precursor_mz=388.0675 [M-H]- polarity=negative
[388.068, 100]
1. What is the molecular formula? C20H12FN5OS
2. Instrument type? Orbitrap ID-X
3. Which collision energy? 20% (normalized)
